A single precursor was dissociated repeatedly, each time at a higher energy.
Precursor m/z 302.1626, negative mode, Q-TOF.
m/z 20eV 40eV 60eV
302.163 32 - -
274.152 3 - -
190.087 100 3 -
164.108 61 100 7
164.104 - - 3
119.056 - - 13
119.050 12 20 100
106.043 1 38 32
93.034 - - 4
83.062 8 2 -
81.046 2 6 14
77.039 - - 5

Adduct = [M-H]-
Fragments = 190.087 C11H12NO2-, 164.108 C10H14NO-, 106.043 C5H4N3-, 81.046 C4H5N2-
Formula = C15H21N5O2
Name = 1-(2-aminoethyl)-N-[4-(4-hydroxyphenyl)butan-2-yl]-1H-1,2,3-triazole-4-carboxamide
Smiles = CC(CCc1ccc(O)cc1)NC(=O)c1cn(CCN)nn1
